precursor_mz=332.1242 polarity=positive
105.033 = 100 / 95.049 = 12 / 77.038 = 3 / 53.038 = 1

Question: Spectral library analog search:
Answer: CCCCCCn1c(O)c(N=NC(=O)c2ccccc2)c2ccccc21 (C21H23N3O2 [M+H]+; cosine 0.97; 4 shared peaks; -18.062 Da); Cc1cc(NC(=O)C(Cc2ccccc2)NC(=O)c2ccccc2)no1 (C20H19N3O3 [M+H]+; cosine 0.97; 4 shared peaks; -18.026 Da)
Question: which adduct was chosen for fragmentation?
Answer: [M+H]+
Question: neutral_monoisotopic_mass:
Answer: 331.1168
Question: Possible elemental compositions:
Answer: C16H17N3O5 (+0.3 ppm), C8H19ClFN7O4 (-0.6 ppm), C12H21F3NO4P (+2.7 ppm), C17H13N7O (-3.7 ppm); 28 CHNOPSFCl formulas within 5 ppm
Question: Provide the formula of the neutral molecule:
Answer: C16H17N3O5
Question: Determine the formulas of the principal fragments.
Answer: 105.033 C7H5O+
Question: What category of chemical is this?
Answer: Nucleosides, nucleotides, and analogues > Pyrimidine nucleosides > Pyrimidine 2-deoxyribonucleosides
Question: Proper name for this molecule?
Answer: N4-Benzoyl-2'-deoxycytidine
Question: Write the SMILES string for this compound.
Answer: O=C(Nc1ccn(C2CC(O)C(CO)O2)c(=O)n1)c1ccccc1
Question: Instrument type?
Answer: Orbitrap ID-X
Question: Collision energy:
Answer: 60% (normalized)
